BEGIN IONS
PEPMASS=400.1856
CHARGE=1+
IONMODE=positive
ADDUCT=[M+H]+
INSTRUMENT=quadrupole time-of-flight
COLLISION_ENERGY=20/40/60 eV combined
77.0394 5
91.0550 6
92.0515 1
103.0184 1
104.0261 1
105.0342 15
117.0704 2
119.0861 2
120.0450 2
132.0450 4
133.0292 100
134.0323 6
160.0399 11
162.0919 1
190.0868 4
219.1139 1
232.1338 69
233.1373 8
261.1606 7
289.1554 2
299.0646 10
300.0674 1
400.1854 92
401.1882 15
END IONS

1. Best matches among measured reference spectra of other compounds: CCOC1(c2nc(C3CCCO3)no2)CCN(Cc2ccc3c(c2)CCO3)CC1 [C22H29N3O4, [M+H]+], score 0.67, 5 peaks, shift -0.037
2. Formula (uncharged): C19H24F3N3O3
3. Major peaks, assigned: 299.0646 C13H10F3N2O3+, 232.1338 C14H18NO2+
4. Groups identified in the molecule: amide; lactam; benzene ring; trifluoromethyl
5. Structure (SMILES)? CCCN(CCC)C(=O)c1cccc(C(=O)N2CC(=O)N(CC(F)(F)F)C2)c1
